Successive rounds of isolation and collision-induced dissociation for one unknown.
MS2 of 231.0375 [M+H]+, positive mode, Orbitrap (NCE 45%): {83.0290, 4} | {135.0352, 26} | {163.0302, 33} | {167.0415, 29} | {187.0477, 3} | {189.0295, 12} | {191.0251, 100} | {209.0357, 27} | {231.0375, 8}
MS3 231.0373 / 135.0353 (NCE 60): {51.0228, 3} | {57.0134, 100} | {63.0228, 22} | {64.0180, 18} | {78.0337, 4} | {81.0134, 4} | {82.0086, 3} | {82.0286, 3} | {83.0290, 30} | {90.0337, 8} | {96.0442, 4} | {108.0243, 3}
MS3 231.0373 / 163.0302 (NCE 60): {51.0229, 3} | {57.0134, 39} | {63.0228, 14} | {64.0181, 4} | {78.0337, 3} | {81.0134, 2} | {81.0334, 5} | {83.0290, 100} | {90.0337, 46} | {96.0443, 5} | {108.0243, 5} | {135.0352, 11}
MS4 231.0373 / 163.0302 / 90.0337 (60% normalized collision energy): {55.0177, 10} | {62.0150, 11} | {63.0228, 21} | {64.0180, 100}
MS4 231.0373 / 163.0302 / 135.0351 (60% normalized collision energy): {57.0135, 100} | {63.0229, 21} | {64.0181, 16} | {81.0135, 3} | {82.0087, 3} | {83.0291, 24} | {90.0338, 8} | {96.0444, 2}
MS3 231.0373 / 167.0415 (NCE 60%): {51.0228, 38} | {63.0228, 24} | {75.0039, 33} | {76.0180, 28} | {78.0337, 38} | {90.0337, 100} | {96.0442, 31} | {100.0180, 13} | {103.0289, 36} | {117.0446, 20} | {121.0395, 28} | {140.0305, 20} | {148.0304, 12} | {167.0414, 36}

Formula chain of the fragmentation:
C9H6F3N2O2+, minus CH2F2O gives C8H4FN2O+, minus CO gives C7H4FN2+
C9H6F3N2O2+, minus CHFO2 gives C8H5F2N2+
Question: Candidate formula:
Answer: C9H5F3N2O2
Question: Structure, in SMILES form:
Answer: O=C(O)c1c(C(F)(F)F)nc2ccccn12
